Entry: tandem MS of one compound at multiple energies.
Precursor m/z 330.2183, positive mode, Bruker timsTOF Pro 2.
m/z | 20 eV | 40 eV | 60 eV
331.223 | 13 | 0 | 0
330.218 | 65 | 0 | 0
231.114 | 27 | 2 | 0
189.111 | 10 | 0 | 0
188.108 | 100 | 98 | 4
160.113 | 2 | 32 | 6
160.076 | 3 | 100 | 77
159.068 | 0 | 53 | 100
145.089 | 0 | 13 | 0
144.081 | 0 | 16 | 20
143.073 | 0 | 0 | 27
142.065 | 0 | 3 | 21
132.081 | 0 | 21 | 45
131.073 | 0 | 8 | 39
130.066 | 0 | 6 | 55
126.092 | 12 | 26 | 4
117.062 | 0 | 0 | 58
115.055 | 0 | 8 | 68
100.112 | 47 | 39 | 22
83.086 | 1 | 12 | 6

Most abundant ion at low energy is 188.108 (C12H14NO+); at high energy it is 159.068 (C10H9NO+).
Adduct: [M+H]+
Fragments: 231.114 C13H15N2O2+; 188.108 C12H14NO+; 160.113 C11H14N+; 160.076 C10H10NO+; 159.068 C10H9NO+; 145.089 C10H11N+; 144.081 C10H10N+; 143.073 C10H9N+
Formula: C19H27N3O2
Smiles: CCOc1cccc2[nH]cc(CCNC(=O)N3CCC(CC)C3)c12
